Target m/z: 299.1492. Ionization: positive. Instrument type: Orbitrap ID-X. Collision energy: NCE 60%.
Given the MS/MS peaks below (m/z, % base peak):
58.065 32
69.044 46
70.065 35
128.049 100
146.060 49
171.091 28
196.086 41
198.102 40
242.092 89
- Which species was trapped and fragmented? [M+H]+
- Molecular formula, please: C16H18N4O2
- Structure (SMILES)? CN1CCN(c2nc(C(=O)O)cc(-c3ccccc3)n2)CC1
